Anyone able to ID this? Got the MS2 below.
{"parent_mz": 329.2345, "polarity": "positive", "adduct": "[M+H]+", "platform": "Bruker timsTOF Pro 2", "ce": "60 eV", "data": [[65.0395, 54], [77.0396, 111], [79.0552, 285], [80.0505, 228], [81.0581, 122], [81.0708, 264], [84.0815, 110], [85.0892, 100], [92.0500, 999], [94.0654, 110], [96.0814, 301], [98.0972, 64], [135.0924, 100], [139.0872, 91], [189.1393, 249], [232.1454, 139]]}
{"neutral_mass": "328.2263", "fragments": "232.1454 C13H18N3O+, 189.1393 C12H17N2+, 96.0814 C6H10N+, 92.0500 C6H6N+, 81.0708 C6H9+, 81.0581 C5H7N+, 80.0505 C5H6N+, 79.0552 C6H7+", "diagnostic_ions": "84.0815 = tetrahydropyridinium (piperidine type)", "formula": "C19H28N4O", "groups": "tertiary amine, urea, pyridine, piperidine, pyrrolidine", "smiles": "C(c1ccncc1)N1CCC(CNC(=O)N2CC3CC2(C)C3)CC1"}
